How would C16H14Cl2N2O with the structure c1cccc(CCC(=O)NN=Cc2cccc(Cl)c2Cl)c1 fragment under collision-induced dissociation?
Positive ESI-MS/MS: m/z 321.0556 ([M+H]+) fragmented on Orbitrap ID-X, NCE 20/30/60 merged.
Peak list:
strong (>30%): 91.0540 105.0696 171.9716 188.9981 321.0555
medium (5-30%): 43.0290 79.0540 103.0541 130.0649 132.0806 153.0213 164.0010 172.9669 173.9872 267.0688 303.0455
